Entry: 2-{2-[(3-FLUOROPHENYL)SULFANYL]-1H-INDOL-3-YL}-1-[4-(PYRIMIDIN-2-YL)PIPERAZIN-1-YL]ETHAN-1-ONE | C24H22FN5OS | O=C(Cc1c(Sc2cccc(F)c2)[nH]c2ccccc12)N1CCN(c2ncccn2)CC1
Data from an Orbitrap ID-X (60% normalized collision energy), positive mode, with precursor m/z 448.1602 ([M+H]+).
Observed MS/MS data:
256.0588 999
122.0708 859
223.0790 286
254.0431 225
239.0323 195
222.0710 189
165.1131 142
236.0527 112
241.0356 105
122.0358 103
130.0646 102
255.0511 88
139.0008 83
229.0479 76
157.0520 57
224.0866 54
240.0401 52
212.0860 49
129.0567 44
